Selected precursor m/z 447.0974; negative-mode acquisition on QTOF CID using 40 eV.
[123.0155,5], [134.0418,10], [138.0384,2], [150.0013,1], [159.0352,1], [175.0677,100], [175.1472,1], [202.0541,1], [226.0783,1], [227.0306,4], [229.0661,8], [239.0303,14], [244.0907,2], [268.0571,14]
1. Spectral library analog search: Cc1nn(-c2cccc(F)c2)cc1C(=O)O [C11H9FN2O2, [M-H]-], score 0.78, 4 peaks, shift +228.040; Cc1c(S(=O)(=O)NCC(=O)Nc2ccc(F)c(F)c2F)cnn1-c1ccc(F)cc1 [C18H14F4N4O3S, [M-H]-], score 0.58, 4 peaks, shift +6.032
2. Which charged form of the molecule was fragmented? [M-H]-
3. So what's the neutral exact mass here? 448.1039
4. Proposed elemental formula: C20H21FN4O3S2
5. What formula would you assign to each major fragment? 175.0677 C10H8FN2-
6. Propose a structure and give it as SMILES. CSc1ccccc1NC(=O)CN(C)S(=O)(=O)c1cnn(-c2ccc(F)cc2)c1C
7. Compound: 2-[N-methyl-1-(4-fluorophenyl)-5-methyl-1H-pyrazole-4-sulfonamido]-N-[2-(methylsulfanyl)phenyl]acetamide
